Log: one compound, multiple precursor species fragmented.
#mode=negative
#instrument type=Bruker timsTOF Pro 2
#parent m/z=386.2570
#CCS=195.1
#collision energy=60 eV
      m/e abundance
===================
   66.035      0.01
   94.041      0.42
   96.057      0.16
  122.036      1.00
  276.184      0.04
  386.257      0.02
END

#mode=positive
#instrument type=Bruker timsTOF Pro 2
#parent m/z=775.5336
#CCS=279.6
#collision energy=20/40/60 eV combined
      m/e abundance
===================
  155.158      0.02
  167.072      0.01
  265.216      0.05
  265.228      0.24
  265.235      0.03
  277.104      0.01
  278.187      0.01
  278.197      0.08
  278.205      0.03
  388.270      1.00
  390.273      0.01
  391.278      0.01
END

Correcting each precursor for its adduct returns 387.2643 from 386.2570 as [M-H]-, 387.2632 from 775.5336 as [2M+H]+.
Formula	C21H33N5O2
Fragments	from the [M-H]- precursor, 276.184 C14H22N5O-, 122.036 C5H4N3O-, 96.057 C4H6N3-, 94.041 C4H4N3-
Smiles	Cc1n[nH]c(CC(=O)N2CCCC(C3CCN(C(=O)C4CCCCC4)C3)C2)n1
Name	1-[3-(1-cyclohexanecarbonylpyrrolidin-3-yl)piperidin-1-yl]-2-(3-methyl-1H-1,2,4-triazol-5-yl)ethan-1-one
